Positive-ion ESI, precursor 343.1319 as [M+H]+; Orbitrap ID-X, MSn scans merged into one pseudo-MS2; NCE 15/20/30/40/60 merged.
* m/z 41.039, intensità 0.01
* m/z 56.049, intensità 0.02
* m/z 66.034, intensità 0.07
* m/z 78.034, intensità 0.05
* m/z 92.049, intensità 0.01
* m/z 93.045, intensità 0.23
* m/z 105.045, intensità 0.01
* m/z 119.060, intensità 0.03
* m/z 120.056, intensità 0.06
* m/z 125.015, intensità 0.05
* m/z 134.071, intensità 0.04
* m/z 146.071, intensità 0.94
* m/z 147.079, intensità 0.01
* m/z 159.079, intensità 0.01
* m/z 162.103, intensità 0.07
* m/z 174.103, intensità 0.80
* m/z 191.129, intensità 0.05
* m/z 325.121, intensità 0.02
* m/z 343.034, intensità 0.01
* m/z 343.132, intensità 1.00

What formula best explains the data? C18H19ClN4O. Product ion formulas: 191.129 C10H15N4+, 174.103 C10H12N3+, 162.103 C9H12N3+, 146.071 C8H8N3+, 134.071 C7H8N3+, 125.015 C7H6Cl+, 120.056 C6H6N3+, 66.034 C4H4N+. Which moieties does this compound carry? amide; benzene ring; pyridine; imidazole; aryl chloride. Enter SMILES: CCn1c(CCNC(=O)Cc2ccc(Cl)cc2)nc2cccnc21. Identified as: 2-(4-CHLOROPHENYL)-N-(2-{3-ETHYL-3H-IMIDAZO[4,5-B]PYRIDIN-2-YL}ETHYL)ACETAMIDE.
